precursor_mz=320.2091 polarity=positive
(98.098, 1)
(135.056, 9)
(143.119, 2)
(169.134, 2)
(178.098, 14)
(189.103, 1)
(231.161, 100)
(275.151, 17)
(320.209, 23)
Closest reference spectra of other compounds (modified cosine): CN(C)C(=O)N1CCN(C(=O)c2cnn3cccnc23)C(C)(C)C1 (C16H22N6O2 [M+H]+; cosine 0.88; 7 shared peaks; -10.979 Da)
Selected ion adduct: [M+H]+
Molecule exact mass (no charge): 319.2008
Top-ranked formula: C16H25N5O2
Which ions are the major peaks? 275.151 C14H19N4O2+, 231.161 C13H19N4+, 178.098 C9H12N3O+, 135.056 C7H7N2O+
Detected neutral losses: C2H7N (dimethylamine or ethylamine) to 275.151
Number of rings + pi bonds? 7
Which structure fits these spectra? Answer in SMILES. CN(C)C(=O)N1CCN(C(=O)c2cc(C3CC3)[nH]n2)C(C)(C)C1
Instrument: Bruker timsTOF Pro 2
Energy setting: 20 eV
